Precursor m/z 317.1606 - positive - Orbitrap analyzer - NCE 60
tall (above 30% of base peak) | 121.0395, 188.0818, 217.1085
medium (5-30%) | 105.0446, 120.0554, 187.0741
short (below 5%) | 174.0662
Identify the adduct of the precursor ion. [M+H]+. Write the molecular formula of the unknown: C16H20N4O3. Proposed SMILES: CC(C)(C)OC(=O)N1CC(Cc2nc(-c3ccncc3)no2)C1.
